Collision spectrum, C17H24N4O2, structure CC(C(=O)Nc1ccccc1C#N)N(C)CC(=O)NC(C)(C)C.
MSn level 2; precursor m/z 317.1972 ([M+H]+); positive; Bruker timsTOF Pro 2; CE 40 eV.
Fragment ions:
	216.1133/6
	171.1494/44
	145.0762/6
	131.0606/49
	115.0870/100
	104.0494/2
	70.0653/37
CCS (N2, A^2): 179.5
